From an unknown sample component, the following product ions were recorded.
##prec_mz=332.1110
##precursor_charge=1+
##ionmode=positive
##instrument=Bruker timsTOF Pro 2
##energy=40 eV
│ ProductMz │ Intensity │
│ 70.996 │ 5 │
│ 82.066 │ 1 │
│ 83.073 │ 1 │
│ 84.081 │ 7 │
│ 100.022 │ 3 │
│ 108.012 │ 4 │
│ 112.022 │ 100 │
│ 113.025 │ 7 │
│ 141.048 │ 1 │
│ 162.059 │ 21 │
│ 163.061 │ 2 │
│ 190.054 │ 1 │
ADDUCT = [M+H]+
NEUTRAL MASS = 331.1024
PRECURSOR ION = C13H22N3O3S2+
FRAGMENTS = 162.059 C6H12NO2S+; 112.022 C5H6NS+; 108.012 C2H6NO2S+; 84.081 C5H10N+
FORMULA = C13H21N3O3S2
RDBE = 5
GROUPS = amide; sulfonamide; piperidine; thiazole
SMILES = Cc1ncc(CN(C)C(=O)C2CCN(S(C)(=O)=O)CC2)s1
